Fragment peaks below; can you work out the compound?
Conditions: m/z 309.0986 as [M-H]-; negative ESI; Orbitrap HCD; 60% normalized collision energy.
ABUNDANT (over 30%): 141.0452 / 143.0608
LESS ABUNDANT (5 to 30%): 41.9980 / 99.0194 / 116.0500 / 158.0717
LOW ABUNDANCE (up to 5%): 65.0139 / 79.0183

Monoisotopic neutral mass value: 310.1066
Ion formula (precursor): C16H13N4O3-
Assign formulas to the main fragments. 143.0608 C9H7N2-, 141.0452 C9H5N2-, 116.0500 C8H6N-, 99.0194 C3H3N2O2-, 41.9980 CNO-
Deduce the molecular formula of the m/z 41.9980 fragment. CNO-
Q: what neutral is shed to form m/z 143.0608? C7H6N2O3
Diagnostic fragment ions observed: 41.9980 = cyanate
Formula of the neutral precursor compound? C16H14N4O3
Total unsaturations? 12
Detected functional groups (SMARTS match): amide; benzene ring; indole; furan
SMILES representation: N(CC(=O)NN=Cc1c[nH]c2ccccc12)C(=O)c1ccco1
